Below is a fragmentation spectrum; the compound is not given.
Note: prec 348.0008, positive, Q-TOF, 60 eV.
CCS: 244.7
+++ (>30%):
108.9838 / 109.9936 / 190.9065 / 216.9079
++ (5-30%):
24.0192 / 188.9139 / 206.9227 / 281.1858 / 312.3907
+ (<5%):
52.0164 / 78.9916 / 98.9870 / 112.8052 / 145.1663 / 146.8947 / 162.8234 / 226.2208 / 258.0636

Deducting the [M+H]+ adduct from the precursor gives 348.0008 - 1.0073 = 346.9935 Da.
Allowing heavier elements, C13H15BrClNO3 fits at +3.3 ppm (RDBE 6).
What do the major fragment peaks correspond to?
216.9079 C7H3BrClO+, loss of C6H13NO2
188.9139 C6H3BrCl+, loss of C7H13NO3
109.9936 C6H3Cl+, loss of C7H13BrNO3
108.9838 C6H2Cl+, loss of C7H14BrNO3
Portions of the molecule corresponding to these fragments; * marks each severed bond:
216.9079 *C(=O)c1ccc(Br)cc1Cl
188.9139 *c1ccc(Br)cc1Cl
109.9936 *c1ccc(*)c(Cl)c1
108.9838 *c1ccc(*)c(Cl)c1
Output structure c1cc(C(=O)NCC2(O)CCOC2C)c(Cl)cc1Br, formula C13H15BrClNO3.
